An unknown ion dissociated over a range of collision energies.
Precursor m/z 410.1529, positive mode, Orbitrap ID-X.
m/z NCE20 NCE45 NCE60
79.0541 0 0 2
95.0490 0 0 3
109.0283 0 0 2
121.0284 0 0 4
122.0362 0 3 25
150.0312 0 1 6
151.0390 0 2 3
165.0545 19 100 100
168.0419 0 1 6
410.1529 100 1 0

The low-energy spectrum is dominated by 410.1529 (C22H24N3O3S+), the high-energy spectrum by 165.0545 (C9H9O3+).
{"adduct": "[M+H]+", "fragments": "165.0545 C9H9O3+; 122.0362 C7H6O2+", "formula": "C22H23N3O3S", "smiles": "COc1cccc(C(=O)Nc2c3c(nn2-c2cc(C)cc(C)c2)CSC3)c1OC"}
